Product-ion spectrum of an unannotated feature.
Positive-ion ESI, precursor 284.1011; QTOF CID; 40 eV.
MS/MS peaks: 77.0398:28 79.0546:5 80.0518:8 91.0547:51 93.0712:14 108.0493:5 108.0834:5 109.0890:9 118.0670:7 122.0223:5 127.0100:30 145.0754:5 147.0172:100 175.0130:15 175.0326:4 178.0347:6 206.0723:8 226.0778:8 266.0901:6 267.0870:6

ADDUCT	[M+H-NH3]+
FORMULA	C13H15F3N4O
SMILES	NC1CC(NC(=O)c2cc(C(F)(F)F)ncn2)C12CCC2
